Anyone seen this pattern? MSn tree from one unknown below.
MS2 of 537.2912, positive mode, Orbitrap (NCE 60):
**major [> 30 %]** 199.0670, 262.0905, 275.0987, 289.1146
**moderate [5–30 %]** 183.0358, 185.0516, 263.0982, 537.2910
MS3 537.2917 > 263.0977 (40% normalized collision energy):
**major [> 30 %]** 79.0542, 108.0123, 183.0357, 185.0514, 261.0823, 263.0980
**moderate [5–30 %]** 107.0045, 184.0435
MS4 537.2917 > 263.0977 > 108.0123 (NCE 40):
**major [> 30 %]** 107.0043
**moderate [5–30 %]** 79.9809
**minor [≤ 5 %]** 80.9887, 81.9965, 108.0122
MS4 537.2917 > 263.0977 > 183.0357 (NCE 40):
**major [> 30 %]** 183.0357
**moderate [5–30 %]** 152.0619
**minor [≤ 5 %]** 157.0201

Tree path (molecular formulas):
C36H42O2P+ -(C18H26O2)-> C18H16P+ -(C6H8)-> C12H8P+
ADDUCT	[M]+
FORMULA	C36H42O2P+
SMILES	CC1=C(C)C(=O)C(CCCCCCCCCC[P+](c2ccccc2)(c2ccccc2)c2ccccc2)=CC1=O
NAME	SKQ-1 ion
